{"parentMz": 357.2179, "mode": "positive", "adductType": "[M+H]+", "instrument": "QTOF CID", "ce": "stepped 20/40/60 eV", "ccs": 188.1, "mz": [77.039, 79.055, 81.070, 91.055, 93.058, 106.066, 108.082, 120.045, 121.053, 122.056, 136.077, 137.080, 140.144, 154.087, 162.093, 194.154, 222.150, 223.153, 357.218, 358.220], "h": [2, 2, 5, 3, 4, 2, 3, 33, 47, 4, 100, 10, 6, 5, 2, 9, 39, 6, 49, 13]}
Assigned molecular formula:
C21H28N2O3
Please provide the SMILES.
COc1ccccc1N1CC(C(=O)N2CCCC3CCCCC32)CC1=O
